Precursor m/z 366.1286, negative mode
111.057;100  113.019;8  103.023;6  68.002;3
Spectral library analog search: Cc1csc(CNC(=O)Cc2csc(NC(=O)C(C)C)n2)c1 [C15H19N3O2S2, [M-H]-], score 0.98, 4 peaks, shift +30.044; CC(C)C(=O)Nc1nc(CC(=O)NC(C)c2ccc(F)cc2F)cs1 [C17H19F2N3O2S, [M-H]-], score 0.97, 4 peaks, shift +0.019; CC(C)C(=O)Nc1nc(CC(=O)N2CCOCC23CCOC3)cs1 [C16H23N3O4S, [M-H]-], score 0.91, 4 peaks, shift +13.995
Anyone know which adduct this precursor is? [M-H]-
What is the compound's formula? C20H21N3O2S
Peak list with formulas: 113.019 C4H5N2S-
Please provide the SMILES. Cc1ccc2ccccc2c1NC(=O)Cc1csc(NC(=O)C(C)C)n1
Which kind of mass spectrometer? Bruker timsTOF Pro 2
Which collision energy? 60 eV
Collision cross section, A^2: 191.3
